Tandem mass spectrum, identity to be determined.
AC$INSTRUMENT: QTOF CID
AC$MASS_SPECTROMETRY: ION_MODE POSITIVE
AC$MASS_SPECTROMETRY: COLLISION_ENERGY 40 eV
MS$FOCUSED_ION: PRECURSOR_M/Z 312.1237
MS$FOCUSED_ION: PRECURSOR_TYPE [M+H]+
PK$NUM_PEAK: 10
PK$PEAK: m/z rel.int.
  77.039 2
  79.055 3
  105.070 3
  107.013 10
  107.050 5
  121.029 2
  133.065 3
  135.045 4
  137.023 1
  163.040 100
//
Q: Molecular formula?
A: C18H17NO4
Q: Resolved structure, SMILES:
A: C1COc2c(cccc2C(=O)NCC2Cc3ccccc3O2)O1
